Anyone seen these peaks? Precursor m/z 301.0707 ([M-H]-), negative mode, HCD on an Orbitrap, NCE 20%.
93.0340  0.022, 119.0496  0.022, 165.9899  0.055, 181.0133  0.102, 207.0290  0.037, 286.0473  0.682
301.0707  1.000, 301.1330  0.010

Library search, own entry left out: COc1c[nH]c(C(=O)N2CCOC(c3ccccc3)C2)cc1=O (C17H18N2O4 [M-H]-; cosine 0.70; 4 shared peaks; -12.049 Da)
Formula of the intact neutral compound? C16H14O6
Assign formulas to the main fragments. 286.0473 C15H10O6-; 207.0290 C10H7O5-; 181.0133 C8H5O5-; 165.9899 C7H2O5-
Class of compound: Flavonoids
Biosynthetic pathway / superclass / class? Shikimates and Phenylpropanoids; Flavonoids
Name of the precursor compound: 6-Methoxynaringenin
Annotated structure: COc1c(O)cc2c(c1O)C(=O)CC(c1ccc(O)cc1)O2
Occurrence, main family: Asteraceae
